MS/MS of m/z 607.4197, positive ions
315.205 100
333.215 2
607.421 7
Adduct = [2M+Na]+
Neutral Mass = 292.2151
Formula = C17H28N2O2
Precursor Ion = C34H56N4NaO4+
Fragments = 315.205 C17H28N2NaO2+
Instrument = Bruker timsTOF Pro 2
Collision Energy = 20/40/60 eV combined
Ccs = 268.3
